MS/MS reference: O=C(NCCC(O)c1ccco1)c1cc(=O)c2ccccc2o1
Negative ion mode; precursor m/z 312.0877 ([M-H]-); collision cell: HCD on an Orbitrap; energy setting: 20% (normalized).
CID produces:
strong (>30%): 44.0136 312.0875 145.0288 41.9980 109.0289 166.0503
medium (5-30%): 188.0347
